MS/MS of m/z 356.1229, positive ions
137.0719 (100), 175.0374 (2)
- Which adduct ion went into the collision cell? [M+H]+
- Calc. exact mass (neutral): 355.1144
- Formula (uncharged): C16H16F3N3O3
- Which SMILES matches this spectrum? O=C(Cc1cccc(OC(F)(F)F)c1)NCc1cc2n(n1)CCCO2
- Instrument: Bruker timsTOF Pro 2
- Which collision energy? 40 eV
- Collision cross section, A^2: 175.4
